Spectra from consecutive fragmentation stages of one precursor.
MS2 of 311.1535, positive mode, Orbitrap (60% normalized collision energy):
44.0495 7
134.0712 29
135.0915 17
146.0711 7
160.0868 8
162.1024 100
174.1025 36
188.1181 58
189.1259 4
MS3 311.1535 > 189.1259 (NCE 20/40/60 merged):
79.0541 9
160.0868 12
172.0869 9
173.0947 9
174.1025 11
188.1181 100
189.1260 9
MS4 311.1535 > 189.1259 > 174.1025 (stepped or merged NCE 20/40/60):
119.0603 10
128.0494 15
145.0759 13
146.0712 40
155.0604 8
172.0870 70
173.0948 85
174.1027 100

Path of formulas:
C14H23N4O2S+ -(C3H8NO2S)-> C11H15N3+ -(CH3)-> C10H12N3+
Question: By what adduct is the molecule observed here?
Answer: [M+H]+
Question: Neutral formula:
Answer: C14H22N4O2S
Question: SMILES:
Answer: CN(CC1CN(c2ncnc3c2CCCC3)C1)S(C)(=O)=O
